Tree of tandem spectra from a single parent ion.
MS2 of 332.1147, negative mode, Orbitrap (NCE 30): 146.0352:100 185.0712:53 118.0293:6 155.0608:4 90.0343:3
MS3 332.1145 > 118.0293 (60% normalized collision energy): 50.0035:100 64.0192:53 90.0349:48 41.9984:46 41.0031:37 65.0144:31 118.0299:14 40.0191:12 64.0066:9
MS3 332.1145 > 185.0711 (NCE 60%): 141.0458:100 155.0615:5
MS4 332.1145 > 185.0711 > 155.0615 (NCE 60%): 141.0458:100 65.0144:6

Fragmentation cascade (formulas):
C18H14N5O2- -(C7H5N3O)-> C11H9N2O- -(CH2O)-> C10H7N2-
Q: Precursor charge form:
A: [M-H]-
Q: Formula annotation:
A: C18H15N5O2
Q: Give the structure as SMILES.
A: O=C(NCCn1nnc2ccccc2c1=O)c1c[nH]c2ccccc12
